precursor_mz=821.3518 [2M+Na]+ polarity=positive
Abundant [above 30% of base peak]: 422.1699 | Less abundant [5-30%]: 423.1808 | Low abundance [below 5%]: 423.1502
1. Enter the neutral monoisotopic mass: 399.1808
2. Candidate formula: C22H21N7O
3. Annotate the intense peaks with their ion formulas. 422.1699 C22H21N7NaO+
4. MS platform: Bruker timsTOF Pro 2
5. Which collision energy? 60 eV
6. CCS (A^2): 286.5
